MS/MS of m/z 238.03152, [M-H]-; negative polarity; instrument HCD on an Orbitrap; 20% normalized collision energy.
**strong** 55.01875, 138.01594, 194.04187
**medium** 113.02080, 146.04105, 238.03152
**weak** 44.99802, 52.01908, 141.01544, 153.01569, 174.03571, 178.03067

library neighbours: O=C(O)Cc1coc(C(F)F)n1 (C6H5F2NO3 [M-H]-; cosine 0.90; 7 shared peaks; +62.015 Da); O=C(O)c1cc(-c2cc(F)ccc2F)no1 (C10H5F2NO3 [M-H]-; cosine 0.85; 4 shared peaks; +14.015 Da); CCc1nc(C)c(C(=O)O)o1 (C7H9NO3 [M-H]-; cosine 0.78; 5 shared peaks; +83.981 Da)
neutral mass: 239.0394
candidate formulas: C8H12Cl2FN3 (-1.8 ppm), C11H7F2NO3 (-2.5 ppm), C7H14NO4PS (+2.8 ppm); 11 CHNOPSFCl formulas within 5 ppm
formula: C11H7F2NO3
fragments: 194.04187 C10H6F2NO-, 146.04105 C9H5FN-, 113.02080 C6H3F2-
neutral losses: CO2 (carbon dioxide) to 194.04187
smiles: O=C(O)Cc1coc(-c2ccc(F)c(F)c2)n1
